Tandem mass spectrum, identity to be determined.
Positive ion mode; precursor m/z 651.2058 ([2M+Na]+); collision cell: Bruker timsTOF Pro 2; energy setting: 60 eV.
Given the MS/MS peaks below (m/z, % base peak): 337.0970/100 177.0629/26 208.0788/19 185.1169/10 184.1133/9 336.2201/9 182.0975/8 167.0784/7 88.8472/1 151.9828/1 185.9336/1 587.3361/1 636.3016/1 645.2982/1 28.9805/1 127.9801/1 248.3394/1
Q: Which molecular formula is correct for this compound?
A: C14H16F2N2O4
Q: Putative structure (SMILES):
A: COC1CC(C(N)=O)N(C(=O)COc2ccc(F)cc2F)C1
